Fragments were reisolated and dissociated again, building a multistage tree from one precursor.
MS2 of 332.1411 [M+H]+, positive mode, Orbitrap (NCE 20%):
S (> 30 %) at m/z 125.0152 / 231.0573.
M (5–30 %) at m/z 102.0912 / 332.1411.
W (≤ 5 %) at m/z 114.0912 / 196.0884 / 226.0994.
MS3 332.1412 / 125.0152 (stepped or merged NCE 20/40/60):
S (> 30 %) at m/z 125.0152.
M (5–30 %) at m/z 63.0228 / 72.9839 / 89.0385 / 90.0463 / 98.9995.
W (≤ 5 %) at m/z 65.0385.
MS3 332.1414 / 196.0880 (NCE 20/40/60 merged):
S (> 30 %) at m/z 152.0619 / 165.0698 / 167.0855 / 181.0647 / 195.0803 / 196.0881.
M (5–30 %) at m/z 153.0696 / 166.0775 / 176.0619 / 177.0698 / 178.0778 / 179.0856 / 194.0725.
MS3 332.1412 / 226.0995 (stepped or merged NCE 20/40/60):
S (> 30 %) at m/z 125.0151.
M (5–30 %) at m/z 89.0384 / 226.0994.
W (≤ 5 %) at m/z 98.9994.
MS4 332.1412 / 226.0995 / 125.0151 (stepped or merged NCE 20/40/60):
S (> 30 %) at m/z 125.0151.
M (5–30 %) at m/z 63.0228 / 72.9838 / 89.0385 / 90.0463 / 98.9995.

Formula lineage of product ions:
C19H23ClNO2+, minus C12H17NO2 gives C7H6Cl+
formula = C19H22ClNO2
smiles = Clc1ccc(COc2ccccc2CNCC2CCCO2)cc1
